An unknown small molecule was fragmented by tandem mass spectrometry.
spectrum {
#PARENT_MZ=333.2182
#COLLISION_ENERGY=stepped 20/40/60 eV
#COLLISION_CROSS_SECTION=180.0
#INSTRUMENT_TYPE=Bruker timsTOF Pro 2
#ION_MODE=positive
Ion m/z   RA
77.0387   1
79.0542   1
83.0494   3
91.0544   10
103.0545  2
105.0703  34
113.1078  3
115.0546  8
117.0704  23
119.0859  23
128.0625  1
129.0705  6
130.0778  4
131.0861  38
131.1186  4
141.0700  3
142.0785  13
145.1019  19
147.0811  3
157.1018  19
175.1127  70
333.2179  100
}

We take [M+H]+, so the intact neutral weighs 333.2182 - 1.0073 = 332.2109 Da.
Accurate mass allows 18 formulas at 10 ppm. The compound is C19H28N2O3 (+2.8 ppm, 7 rings plus double bonds).
Identify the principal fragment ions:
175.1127 C12H15O+, loss of C7H14N2O2
157.1018 C12H13+, loss of C7H16N2O3
145.1019 C11H13+, loss of C8H16N2O3
142.0785 C11H10+, loss of C8H19N2O3
131.0861 C10H11+, loss of C9H18N2O3
119.0859 C9H11+, loss of C10H18N2O3
117.0704 C9H9+, loss of C10H20N2O3
105.0703 C8H9+, loss of C11H20N2O3
91.0544 C7H7+, loss of C12H22N2O3
Fragment-to-structure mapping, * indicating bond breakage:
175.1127 *C1(c2ccccc2C)CCOCC1
91.0544 *c1ccccc1C
It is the C19H28N2O3 compound drawn as Cc1ccccc1C1(C(=O)N2CCNC(CCO)C2)CCOCC1.
